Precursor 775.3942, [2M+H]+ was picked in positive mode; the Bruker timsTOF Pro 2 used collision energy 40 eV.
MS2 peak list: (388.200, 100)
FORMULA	C24H25N3O2
FRAGMENTS	388.200 C24H26N3O2+
